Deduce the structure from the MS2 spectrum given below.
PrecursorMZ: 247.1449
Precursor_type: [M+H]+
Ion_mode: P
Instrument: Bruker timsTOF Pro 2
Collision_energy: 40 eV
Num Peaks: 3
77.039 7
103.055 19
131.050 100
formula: C14H18N2O2
smiles: CNC(=O)CC(C)NCc1coc2ccccc12
name: 3-{[(1-benzofuran-3-yl)methyl]amino}-N-methylbutanamide
